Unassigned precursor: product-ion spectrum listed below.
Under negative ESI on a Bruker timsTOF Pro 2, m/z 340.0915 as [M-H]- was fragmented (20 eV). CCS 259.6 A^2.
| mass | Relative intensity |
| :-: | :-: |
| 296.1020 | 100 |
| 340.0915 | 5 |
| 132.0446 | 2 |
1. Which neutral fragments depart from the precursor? CO2 (carbon dioxide) to 296.1020
2. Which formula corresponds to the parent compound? C15H14F3N3O3
3. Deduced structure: Cc1cn(CC(=O)Nc2cccc(CC(=O)O)c2)nc1C(F)(F)F
